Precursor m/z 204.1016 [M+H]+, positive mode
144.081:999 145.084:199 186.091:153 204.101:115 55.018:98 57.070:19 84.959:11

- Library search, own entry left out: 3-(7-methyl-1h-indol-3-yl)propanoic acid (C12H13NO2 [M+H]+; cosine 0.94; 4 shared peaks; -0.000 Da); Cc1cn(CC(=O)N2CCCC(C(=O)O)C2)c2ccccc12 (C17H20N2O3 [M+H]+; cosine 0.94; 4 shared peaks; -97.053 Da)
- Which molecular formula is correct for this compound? C12H13NO2
- Peak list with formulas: 186.091 C12H12NO+, 144.081 C10H10N+, 55.018 C3H3O+
- Determine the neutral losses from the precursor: H2O (water) to 186.091; C2H4O2 (acetic acid) to 144.081
- Structure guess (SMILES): Cc1ccc2c(CCC(=O)O)c[nH]c2c1
- Instrument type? Orbitrap ID-X
- Which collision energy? 20% (normalized)
